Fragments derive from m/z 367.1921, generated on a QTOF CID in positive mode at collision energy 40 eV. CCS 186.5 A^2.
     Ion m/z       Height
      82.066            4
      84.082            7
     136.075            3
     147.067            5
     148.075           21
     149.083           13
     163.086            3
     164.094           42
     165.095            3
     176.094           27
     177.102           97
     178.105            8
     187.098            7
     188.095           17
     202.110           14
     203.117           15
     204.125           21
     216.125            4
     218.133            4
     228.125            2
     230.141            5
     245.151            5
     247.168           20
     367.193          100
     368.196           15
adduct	[M+H]+
precursor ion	C16H27N6O2S+
fragments	247.168 C12H19N6+, 204.125 C10H14N5+, 202.110 C10H12N5+, 187.098 C10H11N4+, 176.094 C8H10N5+, 164.094 C7H10N5+, 149.083 C7H9N4+, 84.082 C5H10N+
formula	C16H26N6O2S
rdbe	7
smiles	CCCCS(=O)(=O)N1CCC(CNc2nc(C)nc3c2cnn3C)C1
name	N-{[1-(butane-1-sulfonyl)pyrrolidin-3-yl]methyl}-1,6-dimethyl-1H-pyrazolo[3,4-d]pyrimidin-4-amine
